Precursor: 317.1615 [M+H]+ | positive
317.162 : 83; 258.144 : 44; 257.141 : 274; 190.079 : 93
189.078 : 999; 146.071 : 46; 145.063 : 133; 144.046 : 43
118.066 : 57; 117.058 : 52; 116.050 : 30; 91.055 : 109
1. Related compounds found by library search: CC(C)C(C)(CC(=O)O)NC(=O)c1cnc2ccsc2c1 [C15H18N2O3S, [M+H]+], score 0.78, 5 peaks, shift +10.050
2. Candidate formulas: C16H20N4O3 (+2.2 ppm), C13H27ClF2N2S (-2.9 ppm), C14H25N2O4P (-3.1 ppm), C10H22F2N4O5 (-5.1 ppm); 36 CHNOPSFCl formulas within 10 ppm
3. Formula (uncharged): C16H20N4O3
4. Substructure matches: carboxylic acid, amide, benzene ring
5. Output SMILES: CC(C)C(C)(CC(=O)O)NC(=O)c1ccc(-n2ccnn2)cc1
6. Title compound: 3,4-dimethyl-3-{[4-(1H-1,2,3-triazol-1-yl)phenyl]formamido}pentanoic acid
7. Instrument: Bruker timsTOF Pro 2
8. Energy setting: 40 eV
9. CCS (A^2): 187.7
